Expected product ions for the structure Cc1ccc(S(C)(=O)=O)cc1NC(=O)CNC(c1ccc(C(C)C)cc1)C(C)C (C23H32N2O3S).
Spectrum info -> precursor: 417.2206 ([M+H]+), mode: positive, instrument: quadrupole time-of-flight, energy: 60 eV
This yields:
# m/z	I(rel)	annotation
79.054	0.02	C6H7+
91.055	0.62	C7H7+
93.072	0.02
105.070	0.62	C8H9+
107.073	0.08	C7H9N+
117.069	0.04	C9H9+
118.079	0.05	C9H10+
131.085	0.06	C10H11+
133.101	1.00	C10H13+
147.117	0.07	C11H15+
186.058	0.08	C8H12NO2S+
CCS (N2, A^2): 202.7
